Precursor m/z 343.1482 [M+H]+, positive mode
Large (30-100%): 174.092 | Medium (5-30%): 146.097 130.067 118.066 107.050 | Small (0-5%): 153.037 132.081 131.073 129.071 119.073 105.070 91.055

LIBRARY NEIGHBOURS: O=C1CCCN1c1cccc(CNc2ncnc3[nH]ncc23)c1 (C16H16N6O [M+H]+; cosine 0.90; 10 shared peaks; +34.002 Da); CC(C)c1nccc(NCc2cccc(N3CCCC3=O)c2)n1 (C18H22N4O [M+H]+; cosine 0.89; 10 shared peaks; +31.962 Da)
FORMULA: C19H22N2O2S
FRAGMENTS: 174.092 C11H12NO+, 153.037 C8H9OS+, 146.097 C10H12N+, 131.073 C9H9N+, 130.067 C9H8N+, 129.071 C10H9+, 118.066 C8H8N+, 91.055 C7H7+
GROUPS: lactam; secondary amine; benzene ring
SMILES: CS(=O)c1ccc(CNCc2cccc(N3CCCC3=O)c2)cc1
INSTRUMENT: Bruker timsTOF Pro 2
COLLISION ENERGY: 40 eV
CCS: 171.9
